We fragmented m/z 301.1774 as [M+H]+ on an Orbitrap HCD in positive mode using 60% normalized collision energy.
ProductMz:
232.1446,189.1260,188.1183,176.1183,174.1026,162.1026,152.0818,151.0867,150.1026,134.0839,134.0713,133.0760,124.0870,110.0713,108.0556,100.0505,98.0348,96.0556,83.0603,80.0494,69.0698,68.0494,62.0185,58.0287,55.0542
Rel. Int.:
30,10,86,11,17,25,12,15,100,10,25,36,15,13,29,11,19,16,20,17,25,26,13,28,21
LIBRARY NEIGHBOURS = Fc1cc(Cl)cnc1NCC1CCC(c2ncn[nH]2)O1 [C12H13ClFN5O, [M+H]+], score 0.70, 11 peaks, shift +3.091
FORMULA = C15H20N6O
RDBE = 9
SMILES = Cc1cc(NCC2CCC(c3ncn[nH]3)O2)nc(C2CC2)n1
